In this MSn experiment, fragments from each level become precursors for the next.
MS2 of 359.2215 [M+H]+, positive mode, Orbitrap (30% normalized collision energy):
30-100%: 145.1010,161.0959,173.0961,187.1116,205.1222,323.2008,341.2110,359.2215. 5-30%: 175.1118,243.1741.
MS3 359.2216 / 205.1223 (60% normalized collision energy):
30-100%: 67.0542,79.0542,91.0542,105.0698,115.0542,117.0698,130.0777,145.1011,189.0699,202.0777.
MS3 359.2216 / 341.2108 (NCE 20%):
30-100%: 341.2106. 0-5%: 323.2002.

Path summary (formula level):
C22H31O4+, minus C9H14O2 gives C13H17O2+
C22H31O4+, minus H2O gives C22H29O3+
Formula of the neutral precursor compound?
C22H30O4
In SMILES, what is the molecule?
CC12CCC(=O)C=C1C=CC1C2CCC2(C)C1CCC2(O)CCC(=O)O
Annotated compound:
Canrenoic acid
